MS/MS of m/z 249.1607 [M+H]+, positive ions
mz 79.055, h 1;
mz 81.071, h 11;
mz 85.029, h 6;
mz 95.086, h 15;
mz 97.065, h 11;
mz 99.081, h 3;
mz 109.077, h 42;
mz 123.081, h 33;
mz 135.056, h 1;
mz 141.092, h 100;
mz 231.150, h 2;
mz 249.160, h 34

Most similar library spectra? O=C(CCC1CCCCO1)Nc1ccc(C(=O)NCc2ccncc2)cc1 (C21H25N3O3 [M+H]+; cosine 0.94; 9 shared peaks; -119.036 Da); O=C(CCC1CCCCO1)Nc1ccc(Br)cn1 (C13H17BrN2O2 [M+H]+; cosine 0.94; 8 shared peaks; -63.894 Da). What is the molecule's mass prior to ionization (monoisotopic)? 248.1525. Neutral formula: C14H20N2O2. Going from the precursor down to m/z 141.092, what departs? C6H8N2. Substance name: N-(5-methylpyridin-2-yl)-3-(oxan-2-yl)propanamide. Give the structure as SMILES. Cc1ccc(NC(=O)CCC2CCCCO2)nc1. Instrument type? Bruker timsTOF Pro 2. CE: 20 eV. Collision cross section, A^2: 157.2.
